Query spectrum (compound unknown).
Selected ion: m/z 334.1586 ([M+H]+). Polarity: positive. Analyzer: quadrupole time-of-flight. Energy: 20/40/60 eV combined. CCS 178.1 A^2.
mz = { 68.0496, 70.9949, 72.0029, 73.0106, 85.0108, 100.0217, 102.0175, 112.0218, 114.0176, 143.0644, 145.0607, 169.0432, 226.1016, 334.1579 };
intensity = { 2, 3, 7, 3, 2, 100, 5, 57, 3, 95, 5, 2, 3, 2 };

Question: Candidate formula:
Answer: C17H23N3O2S
Question: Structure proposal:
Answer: c1cccc(OC(C)CNC(=O)N(C)Cc2nc(C)cs2)c1C
